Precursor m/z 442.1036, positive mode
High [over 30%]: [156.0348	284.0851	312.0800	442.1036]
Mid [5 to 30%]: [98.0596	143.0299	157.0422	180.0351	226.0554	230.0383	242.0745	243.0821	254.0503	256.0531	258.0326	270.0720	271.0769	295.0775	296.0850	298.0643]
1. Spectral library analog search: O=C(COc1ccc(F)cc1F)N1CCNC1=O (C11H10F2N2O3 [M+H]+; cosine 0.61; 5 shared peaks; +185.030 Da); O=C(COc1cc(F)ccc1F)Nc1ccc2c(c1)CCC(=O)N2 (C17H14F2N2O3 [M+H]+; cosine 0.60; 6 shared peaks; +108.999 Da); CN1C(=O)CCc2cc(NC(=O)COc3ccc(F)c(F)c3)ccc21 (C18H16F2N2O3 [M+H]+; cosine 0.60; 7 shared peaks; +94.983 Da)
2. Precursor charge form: [M+H]+
3. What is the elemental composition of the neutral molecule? C22H17F2N3O3S
4. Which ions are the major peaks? 312.0800 C16H14N3O2S+, 284.0851 C15H14N3OS+, 242.0745 C13H12N3S+
5. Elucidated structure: Cc1nc2scc(-c3cccc(NC(=O)COc4ccc(F)cc4F)c3)n2c(=O)c1C
6. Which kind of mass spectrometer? Orbitrap ID-X
7. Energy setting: NCE 20/45/60 merged
